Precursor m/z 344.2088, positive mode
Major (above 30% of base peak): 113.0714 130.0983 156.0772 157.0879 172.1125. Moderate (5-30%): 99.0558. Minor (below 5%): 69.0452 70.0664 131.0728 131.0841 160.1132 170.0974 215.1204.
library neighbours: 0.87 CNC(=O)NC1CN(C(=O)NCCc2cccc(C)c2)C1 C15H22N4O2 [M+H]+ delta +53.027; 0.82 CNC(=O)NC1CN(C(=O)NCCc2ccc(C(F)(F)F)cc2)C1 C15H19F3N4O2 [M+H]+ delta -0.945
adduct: [M+H]+
formula: C18H25N5O2
fragments: 172.1125 C12H14N+; 156.0772 C6H10N3O2+; 113.0714 C5H9N2O+
smiles: CNC(=O)NC1CN(C(=O)NCCc2cn(C)c3cc(C)ccc23)C1
name: N-[2-(1,6-dimethyl-1H-indol-3-yl)ethyl]-3-[(methylcarbamoyl)amino]azetidine-1-carboxamide
instrument: Bruker timsTOF Pro 2
collision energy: 40 eV
ccs: 180.8
